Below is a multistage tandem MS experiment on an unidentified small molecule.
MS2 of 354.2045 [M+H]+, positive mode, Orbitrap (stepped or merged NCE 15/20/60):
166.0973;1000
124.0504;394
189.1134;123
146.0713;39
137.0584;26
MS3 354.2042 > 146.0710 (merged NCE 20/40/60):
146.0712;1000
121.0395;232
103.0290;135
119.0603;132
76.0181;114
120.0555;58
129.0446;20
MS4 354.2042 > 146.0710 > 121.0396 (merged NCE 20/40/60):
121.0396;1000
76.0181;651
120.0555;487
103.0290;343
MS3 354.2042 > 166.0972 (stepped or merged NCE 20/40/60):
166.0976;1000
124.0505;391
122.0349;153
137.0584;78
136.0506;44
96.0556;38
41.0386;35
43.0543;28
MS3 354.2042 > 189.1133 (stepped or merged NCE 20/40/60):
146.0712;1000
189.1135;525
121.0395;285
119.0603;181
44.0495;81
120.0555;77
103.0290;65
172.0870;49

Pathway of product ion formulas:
C18H24N7O+ -(C10H16N4O)-> C8H8N3+
C18H24N7O+ -(C10H12N4)-> C8H12N3O+
C18H24N7O+ -(C8H11N3O)-> C10H13N4+
Which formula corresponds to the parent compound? C18H23N7O
Translate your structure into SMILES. O=C(Nc1cc(CCC)nn1C)N1CCN(c2ccc(C#N)cn2)CC1
